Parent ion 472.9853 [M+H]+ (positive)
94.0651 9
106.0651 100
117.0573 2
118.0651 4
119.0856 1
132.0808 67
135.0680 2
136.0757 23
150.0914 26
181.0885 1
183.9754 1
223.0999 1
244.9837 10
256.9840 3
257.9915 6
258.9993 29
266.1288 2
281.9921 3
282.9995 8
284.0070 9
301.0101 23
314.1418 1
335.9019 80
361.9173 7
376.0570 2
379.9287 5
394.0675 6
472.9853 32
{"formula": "C21H18Br2N2O", "fragments": "335.9019 C13H8Br2N+; 132.0808 C9H10N+; 106.0651 C7H8N+", "class": "Benzene and substituted derivatives / Biphenyls and derivatives", "smiles": "OC(CNc1ccccc1)Cn1c2ccc(Br)cc2c2cc(Br)ccc21", "name": "P7C3", "instrument": "Orbitrap ID-X", "collision_energy": "NCE 20/30/60 merged"}
